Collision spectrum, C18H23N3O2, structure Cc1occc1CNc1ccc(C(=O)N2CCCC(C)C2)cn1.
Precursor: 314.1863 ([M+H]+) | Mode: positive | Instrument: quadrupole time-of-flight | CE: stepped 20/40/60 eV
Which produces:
0-5%: [296.1750 82.0286 78.0339]
5-30%: [220.1452 135.0559 123.0557 121.0401 106.0292 98.0965]
30-100%: [314.1866 232.1451 95.0493]
